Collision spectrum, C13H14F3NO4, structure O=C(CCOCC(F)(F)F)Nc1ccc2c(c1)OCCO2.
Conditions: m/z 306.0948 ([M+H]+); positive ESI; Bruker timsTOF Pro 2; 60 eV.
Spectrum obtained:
mz: 77.039; 78.034; 79.018; 80.013; 80.050; 83.010; 94.066; 96.045; 104.050; 106.029; 107.013; 108.045; 113.021; 122.060; 124.040; 132.044; 136.053; 150.056; 152.071; 164.072
I(rel): 327; 197; 109; 398; 213; 168; 259; 311; 432; 518; 171; 144; 294; 215; 275; 139; 134; 999; 198; 106
assignment: C6H5+; C5H4N+; C5H3O+; C4H2NO+; C5H6N+; C2H2F3+; C6H8N+; C5H6NO+; C7H6N+; C6H4NO+; C6H3O2+; C6H6NO+; C3H4F3O+; C7H8NO+; C6H6NO2+; C8H6NO+; -; -; C8H10NO2+; -
CCS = 164.0
